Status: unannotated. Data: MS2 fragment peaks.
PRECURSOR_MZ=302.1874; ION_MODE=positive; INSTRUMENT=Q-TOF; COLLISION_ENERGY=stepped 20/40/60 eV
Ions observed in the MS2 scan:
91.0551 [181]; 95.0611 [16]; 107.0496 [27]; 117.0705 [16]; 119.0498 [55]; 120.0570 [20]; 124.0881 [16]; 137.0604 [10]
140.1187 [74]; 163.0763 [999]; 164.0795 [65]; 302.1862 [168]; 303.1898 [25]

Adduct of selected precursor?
[M+H]+
Deduce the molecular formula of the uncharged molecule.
C17H23N3O2
Compound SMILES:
CCn1nc(C)c(NC(C)c2ccc3c(c2)OCCO3)c1C
